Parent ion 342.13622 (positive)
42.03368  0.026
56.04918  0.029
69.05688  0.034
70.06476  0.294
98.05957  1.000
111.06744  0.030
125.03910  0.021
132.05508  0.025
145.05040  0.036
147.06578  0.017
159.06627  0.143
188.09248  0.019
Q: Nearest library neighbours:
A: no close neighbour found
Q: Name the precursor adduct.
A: [M+H]+
Q: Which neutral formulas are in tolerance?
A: C17H16FN5O2 (+0.4 ppm), C10H24N5O4PS (+0.8 ppm), C17H24FNOS2 (+1.8 ppm), C12H19F4N5S (-2.3 ppm), C12H16F5N5O (+4.2 ppm); 27 CHNOPSFCl formulas within 5 ppm
Q: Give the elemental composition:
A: C17H16FN5O2
Q: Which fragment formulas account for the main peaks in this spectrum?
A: 159.06627 C8H7N4+, 98.05957 C5H8NO+, 70.06476 C4H8N+
Q: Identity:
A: N-[1-(3-Cyanopyrazin-2-yl)azetidin-3-yl]-2-(4-fluorophenoxy)-N-methylacetamide
Q: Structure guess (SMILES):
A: CN(C(=O)COc1ccc(F)cc1)C1CN(c2nccnc2C#N)C1
Q: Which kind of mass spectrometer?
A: Orbitrap ID-X
Q: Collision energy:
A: 60% (normalized)
